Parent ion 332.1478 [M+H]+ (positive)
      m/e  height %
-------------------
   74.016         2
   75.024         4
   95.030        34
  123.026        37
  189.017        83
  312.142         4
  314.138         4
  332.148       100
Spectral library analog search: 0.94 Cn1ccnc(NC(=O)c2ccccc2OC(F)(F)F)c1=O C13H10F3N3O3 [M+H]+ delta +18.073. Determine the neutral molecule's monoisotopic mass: 331.1395. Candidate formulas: C13H21F4NO4 (-0.4 ppm), C16H20F3NO3 (+3.0 ppm), C13H25Cl2F2N3 (+3.5 ppm), C9H26ClN7S2 (+7.7 ppm), C19H17N5O (-8.4 ppm); 47 CHNOPSFCl formulas within 10 ppm. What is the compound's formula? C16H20F3NO3. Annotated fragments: 314.138 C16H19F3NO2+; 312.142 C16H20F2NO3+; 189.017 C8H4F3O2+. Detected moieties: amide; alcohol; benzene ring; pyrrolidine; trifluoromethyl. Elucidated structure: CCCC1(CO)CCN(C(=O)c2ccccc2OC(F)(F)F)C1. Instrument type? Bruker timsTOF Pro 2. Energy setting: stepped 20/40/60 eV.
